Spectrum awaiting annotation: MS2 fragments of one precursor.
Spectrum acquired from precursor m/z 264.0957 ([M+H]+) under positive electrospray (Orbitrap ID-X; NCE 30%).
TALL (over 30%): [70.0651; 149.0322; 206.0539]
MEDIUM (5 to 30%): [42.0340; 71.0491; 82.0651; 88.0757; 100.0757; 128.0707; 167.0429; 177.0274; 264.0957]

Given [M+H]+, one obtains M = 264.0957 - 1.0073 = 263.0884 Da.
Mass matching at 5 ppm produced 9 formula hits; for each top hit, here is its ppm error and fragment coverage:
C11H16F2NO2P -0.9 ppm, 66%
C10H12F3N3O2 +1.0 ppm, 100%
C8H9N9O2 +1.9 ppm, 97%
Assigned: C10H12F3N3O2; ppm error +1.0; rings + double bonds 5.
Fragment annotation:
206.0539 C7H7F3N3O+, loss of C3H6O
177.0274 C6H4F3N2O+, loss of C4H9NO
149.0322 C5H4F3N2+, loss of C5H9NO2
100.0757 C5H10NO+, loss of C5H3F3N2O
88.0757 C4H10NO+, loss of C6H3F3N2O
71.0491 C4H7O+, loss of C6H6F3N3O
70.0651 C4H8N+, loss of C6H5F3N2O2
For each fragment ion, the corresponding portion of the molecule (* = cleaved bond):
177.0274 *C(=O)Cn1ccc(C(F)(F)F)n1
149.0322 *Cn1ccc(C(F)(F)F)n1
88.0757 *N1CC(CO)C1
71.0491 *CC(C*)CO
The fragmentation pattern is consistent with O=C(Cn1ccc(C(F)(F)F)n1)N1CC(CO)C1, formula C10H12F3N3O2.
